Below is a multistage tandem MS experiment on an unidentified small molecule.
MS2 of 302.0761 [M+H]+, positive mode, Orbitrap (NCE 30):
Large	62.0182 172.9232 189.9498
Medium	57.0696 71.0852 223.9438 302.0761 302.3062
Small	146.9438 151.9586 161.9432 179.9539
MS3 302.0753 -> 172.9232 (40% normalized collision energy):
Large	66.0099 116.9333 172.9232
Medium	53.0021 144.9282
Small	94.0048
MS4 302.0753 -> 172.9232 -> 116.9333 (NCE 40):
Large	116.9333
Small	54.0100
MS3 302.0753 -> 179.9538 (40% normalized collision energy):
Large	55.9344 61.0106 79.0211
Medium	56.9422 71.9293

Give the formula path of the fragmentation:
C13H21BrNO2+ -(C8H19N)-> C5H2BrO2+ -(C2O2)-> C3H2Br+
{"formula": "C13H20BrNO2", "name": "5-bromo-N-(6-methylheptan-2-yl)furan-2-carboxamide", "smiles": "c1(C(=O)NC(C)CCCC(C)C)ccc(Br)o1"}
